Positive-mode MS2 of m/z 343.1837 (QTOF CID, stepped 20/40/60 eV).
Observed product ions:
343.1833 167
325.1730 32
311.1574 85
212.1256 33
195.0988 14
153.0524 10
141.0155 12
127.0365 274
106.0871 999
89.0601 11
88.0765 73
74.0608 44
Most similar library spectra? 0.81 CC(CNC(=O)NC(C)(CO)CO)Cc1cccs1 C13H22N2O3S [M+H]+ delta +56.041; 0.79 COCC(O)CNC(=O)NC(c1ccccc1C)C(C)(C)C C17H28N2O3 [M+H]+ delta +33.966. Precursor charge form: [M+H]+. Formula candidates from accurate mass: C19H28ClFO2 (+0.7 ppm), C17H24F2N2O3 (+2.7 ppm), C22H24F2O (-9.1 ppm); 45 CHNOPSFCl formulas within 10 ppm. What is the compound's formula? C17H24F2N2O3. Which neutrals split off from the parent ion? CH4O (methanol) to 311.1574. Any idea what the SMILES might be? COCC(O)CNC(=O)NCC1(c2ccc(F)cc2F)CCCC1.
